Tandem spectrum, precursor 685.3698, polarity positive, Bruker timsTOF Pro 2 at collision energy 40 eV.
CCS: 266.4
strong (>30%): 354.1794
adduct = [2M+Na]+
formula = C18H25N3O3
precursor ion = C36H50N6NaO6+
fragments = 354.1794 C18H25N3NaO3+
